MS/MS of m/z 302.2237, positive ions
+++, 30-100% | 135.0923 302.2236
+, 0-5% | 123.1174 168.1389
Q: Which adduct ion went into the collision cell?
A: [M+H]+
Q: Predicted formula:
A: C18H27N3O
Q: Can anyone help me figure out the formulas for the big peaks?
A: 135.0923 C8H11N2+
Q: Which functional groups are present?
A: amide; pyrazole
Q: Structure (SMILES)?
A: CC(C)=CC1C(C(=O)NC2CCCc3c2cnn3C)C1(C)C
Q: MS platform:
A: Bruker timsTOF Pro 2
Q: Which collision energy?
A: 20 eV
Q: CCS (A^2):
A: 187.6
